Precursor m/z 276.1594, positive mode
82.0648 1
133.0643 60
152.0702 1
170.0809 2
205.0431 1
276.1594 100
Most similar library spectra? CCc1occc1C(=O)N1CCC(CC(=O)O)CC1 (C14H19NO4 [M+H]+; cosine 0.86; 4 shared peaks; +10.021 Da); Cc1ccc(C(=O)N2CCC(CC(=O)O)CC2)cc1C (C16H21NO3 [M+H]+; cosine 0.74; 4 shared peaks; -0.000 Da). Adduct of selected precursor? [M+H]+. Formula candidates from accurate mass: C16H21NO3 (-0.1 ppm), C14H23F2NS (+0.7 ppm), C10H22N5O2P (+3.7 ppm); 7 CHNOPSFCl formulas within 5 ppm. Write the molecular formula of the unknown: C16H21NO3. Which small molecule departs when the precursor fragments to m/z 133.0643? C7H13NO2. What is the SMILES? Cc1cccc(C(=O)N2CCC(CC(=O)O)CC2)c1C. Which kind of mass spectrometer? Orbitrap ID-X. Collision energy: 20% (normalized).
